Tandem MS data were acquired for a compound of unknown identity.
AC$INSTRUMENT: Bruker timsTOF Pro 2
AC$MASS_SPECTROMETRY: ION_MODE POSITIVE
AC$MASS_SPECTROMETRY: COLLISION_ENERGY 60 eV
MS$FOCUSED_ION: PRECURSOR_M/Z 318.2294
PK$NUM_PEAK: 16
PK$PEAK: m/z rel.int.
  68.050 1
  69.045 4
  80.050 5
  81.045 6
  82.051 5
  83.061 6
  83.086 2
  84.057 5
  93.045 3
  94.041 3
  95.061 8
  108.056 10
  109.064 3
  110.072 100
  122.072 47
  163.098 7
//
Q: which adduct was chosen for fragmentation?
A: [M+H]+
Q: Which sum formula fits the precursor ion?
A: C17H28N5O+
Q: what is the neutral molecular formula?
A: C17H27N5O
Q: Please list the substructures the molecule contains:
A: amide, nitrile, pyrazole
Q: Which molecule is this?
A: 2-{[1-(2-cyanoethyl)-1H-pyrazol-3-yl]amino}-N-cyclohexyl-N-ethylpropanamide
Q: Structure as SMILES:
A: C1CCCCC1N(CC)C(=O)C(C)Nc1ccn(CCC#N)n1
